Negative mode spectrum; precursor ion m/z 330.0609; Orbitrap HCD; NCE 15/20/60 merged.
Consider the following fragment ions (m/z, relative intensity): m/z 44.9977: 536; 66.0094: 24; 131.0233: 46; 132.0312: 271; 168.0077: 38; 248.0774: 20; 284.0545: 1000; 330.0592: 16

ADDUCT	[M+HCOO]-
FORMULA	C10H12ClN5O3
PRECURSOR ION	C11H13ClN5O5-
FRAGMENTS	284.0545 C10H11ClN5O3-, 168.0077 C5H3ClN5-, 132.0312 C5H2N5-, 131.0233 C5HN5-
CLASS	Purine nucleosides / Purine 2-deoxyribonucleosides
SMILES	Nc1nc(Cl)nc2c1ncn2C1CC(O)C(CO)O1
NAME	Cladribine
